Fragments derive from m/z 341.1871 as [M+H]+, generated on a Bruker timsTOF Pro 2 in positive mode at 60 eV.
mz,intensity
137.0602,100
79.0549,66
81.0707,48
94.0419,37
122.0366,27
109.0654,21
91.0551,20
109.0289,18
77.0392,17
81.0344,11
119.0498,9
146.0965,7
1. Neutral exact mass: 340.1787
2. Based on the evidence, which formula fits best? C20H24N2O3
3. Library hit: N-methyl-N-(2-oxo-1-phenylpiperidin-3-yl)-2-(propan-2-yl)furan-3-carboxamide
4. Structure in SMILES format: CC(C)c1occc1C(=O)N(C)C1CCCN(c2ccccc2)C1=O
